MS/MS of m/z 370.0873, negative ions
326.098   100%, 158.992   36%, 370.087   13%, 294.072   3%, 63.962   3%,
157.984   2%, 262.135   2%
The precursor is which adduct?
[M-H]-
neutral_monoisotopic_mass:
371.0951
Formula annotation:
C15H18FN3O5S
Unsaturation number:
8
Groups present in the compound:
carboxylic acid, methoxy, sulfonamide, benzene ring, pyrazole, aryl fluoride
What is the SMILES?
COCCn1nc(C)c(NS(=O)(=O)c2ccc(C(=O)O)c(F)c2)c1C
Which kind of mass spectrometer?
Orbitrap ID-X
Which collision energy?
NCE 20%
